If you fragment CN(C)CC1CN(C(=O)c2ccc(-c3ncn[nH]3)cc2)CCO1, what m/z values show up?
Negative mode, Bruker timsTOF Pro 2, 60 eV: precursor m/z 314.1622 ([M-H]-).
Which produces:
143.049 100 C10H7O-
199.062 34 C10H7N4O-
157.065 29
115.031 10
213.079 9 C11H9N4O-
170.073 6
225.078 6 C12H9N4O-
227.092 5 C12H11N4O-
